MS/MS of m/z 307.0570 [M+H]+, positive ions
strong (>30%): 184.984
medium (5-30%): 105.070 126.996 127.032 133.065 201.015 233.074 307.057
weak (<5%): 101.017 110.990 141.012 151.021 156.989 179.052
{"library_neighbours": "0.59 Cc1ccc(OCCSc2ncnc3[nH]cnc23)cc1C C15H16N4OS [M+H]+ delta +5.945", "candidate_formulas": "C14H14N2O2S2 (+0.2 ppm), C9H7ClN10O (+1.4 ppm), C13H10N2O7 (+3.0 ppm), C14H9ClF2N4 (+4.4 ppm); 37 CHNOPSFCl formulas within 5 ppm", "formula": "C14H14N2O2S2", "fragments": "233.074 C12H13N2OS+, 184.984 C6H5N2OS2+, 179.052 C10H11OS+, 133.065 C9H9O+, 127.032 C5H7N2S+, 126.996 C4H3N2OS+, 105.070 C8H9+", "name": "2-(2-ethoxyphenyl)-3-(1,3-thiazol-2-yl)-1,3-thiazolidin-4-one", "smiles": "CCOc1ccccc1C1SCC(=O)N1c1nccs1", "instrument": "Orbitrap ID-X", "collision_energy": "NCE 20"}
